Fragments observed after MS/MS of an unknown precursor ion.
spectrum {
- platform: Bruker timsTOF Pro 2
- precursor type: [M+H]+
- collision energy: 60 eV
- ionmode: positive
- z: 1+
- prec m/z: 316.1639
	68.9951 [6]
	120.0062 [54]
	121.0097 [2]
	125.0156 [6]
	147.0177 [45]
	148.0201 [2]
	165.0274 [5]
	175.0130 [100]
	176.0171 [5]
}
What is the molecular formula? C15H20F3N3O
Compound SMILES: CC(C)(C)C1CCCN(C(=O)c2cnc(C(F)(F)F)nc2)C1
